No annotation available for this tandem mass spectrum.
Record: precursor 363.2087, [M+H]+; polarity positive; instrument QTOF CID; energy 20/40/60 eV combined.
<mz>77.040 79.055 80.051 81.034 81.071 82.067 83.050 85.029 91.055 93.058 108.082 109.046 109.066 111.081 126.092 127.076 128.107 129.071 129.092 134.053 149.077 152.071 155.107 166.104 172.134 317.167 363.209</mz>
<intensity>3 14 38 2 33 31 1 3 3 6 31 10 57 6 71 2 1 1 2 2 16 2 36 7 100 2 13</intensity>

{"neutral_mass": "362.2006", "precursor_ion": "C20H28FN2O3+", "fragments": "172.134 C9H18NO2+; 166.104 C10H13FN+; 155.107 C9H15O2+; 149.077 C10H10F+; 126.092 C7H12NO+; 109.046 C7H6F+; 82.067 C5H8N+; 81.071 C6H9+", "diagnostic_ions": "109.046 = fluorobenzyl", "formula": "C20H27FN2O3", "rdbe": "8", "groups": "urea, benzene ring, aryl fluoride", "smiles": "CCOC1CC(NC(=O)NC2CC(c3cccc(F)c3)C2)C12CCCO2"}
